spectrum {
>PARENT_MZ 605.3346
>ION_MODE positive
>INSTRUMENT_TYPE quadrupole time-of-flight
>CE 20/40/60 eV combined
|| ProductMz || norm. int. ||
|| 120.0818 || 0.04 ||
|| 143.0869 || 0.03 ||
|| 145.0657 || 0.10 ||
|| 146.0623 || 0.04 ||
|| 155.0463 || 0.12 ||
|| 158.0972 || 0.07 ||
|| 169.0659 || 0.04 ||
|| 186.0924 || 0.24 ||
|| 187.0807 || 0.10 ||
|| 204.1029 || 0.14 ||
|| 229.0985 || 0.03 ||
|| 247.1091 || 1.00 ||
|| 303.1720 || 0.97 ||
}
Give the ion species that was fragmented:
[2M+H]+
What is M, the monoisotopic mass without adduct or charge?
302.1630
Formula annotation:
C17H22N2O3
Assign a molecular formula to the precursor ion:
C34H45N4O6+
Record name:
tert-butyl 6-methyl-4-(4-methylphenyl)-2-oxo-1,2,3,4-tetrahydropyrimidine-5-carboxylate
Which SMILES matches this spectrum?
CC1=C(C(=O)OC(C)(C)C)C(c2ccc(C)cc2)NC(=O)N1
